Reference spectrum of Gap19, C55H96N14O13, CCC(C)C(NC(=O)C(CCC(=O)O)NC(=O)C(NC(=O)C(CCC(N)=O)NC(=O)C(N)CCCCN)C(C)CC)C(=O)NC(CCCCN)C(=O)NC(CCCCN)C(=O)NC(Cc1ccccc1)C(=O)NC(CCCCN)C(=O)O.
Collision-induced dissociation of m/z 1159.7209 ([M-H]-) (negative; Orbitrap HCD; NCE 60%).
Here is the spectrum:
MAJOR (30-100%) | 127.0510 144.1139 145.0978 180.1023 222.1237 222.1603 231.1488 237.1716 257.1974
